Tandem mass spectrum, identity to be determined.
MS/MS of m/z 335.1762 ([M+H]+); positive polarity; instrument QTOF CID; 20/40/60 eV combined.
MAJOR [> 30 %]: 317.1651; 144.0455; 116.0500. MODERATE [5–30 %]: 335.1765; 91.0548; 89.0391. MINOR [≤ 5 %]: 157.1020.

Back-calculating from [M+H]+, 335.1762 - 1.0073 yields a neutral mass of 334.1689 Da.
My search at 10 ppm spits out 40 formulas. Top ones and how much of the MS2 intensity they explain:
C12H24FN6O2P +2.0 ppm, 82%
C21H22N2O2 +2.4 ppm, 100%
C14H19FN8O +7.0 ppm, 100%
Equal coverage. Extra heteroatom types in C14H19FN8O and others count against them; C21H22N2O2 stands (+2.4 ppm, RDBE 12).
Which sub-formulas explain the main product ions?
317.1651 C21H21N2O+, loss of water (H2O)
144.0455 C9H6NO+, loss of C12H17NO
116.0500 C8H6N+, loss of C13H17NO2
91.0548 C7H7+, loss of C14H16N2O2
89.0391 C7H5+, loss of C14H18N2O2
Output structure Cc1ccc(C(=O)N2CCCC(CO)(c3ccccc3)C2)cc1C#N, formula C21H22N2O2.
